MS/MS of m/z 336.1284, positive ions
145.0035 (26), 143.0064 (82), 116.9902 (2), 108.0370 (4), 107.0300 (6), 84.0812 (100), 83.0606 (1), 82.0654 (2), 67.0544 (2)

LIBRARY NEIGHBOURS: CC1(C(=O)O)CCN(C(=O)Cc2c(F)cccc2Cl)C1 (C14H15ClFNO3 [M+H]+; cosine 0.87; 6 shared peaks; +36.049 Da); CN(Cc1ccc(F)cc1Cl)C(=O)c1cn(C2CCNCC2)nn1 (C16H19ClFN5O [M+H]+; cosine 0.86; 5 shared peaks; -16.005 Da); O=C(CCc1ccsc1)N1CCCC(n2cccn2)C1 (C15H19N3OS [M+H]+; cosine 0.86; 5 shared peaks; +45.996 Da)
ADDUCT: [M+H]+
FORMULA: C17H19ClFN3O
FRAGMENTS: 143.0064 C7H5ClF+, 107.0300 C7H4F+, 84.0812 C5H10N+
SMILES: Cc1cnn(C2CCCN(C(=O)Cc3c(F)cccc3Cl)C2)c1
INSTRUMENT: Bruker timsTOF Pro 2
COLLISION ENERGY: 60 eV
CCS: 172.1
